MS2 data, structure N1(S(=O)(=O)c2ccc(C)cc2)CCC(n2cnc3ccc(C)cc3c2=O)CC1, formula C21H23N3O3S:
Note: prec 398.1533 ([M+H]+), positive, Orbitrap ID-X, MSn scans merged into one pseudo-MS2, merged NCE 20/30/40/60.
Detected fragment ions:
65.0385 42 C5H5+
79.0541 17 C6H7+
82.0649 4 C5H8N+
89.0384 7 C7H5+
91.0541 81 C7H7+
95.0490 5
106.0650 13
109.0646 27
116.0493 8
118.0649 10
119.0602 42 C7H7N2+
134.0599 4
144.0443 10 C9H6NO+
155.0159 48 C7H7O2S+
161.0708 100 C9H9N2O+
184.0426 55 C8H10NO2S+
236.0739 7 C12H14NO2S+
238.0896 33 C12H16NO2S+
315.0799 3
398.1533 61 C21H24N3O3S+
